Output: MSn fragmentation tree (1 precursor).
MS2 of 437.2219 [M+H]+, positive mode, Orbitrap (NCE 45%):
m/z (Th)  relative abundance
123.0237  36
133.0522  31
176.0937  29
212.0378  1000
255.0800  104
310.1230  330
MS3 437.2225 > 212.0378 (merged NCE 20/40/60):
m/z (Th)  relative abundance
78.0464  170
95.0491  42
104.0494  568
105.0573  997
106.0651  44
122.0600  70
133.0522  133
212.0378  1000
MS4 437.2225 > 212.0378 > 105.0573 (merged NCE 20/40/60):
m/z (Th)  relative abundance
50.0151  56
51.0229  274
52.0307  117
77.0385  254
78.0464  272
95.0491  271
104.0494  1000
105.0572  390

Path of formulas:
C21H33N4O4S+ -(C12H23N3O)-> C9H10NO3S+ -(C2H3O3S)-> C7H7N+
1. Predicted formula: C21H32N4O4S
2. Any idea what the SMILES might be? Cc1ccc(C(=O)N2CCN(CC(=O)N3CCCCCC3)CC2)cc1NS(C)(=O)=O
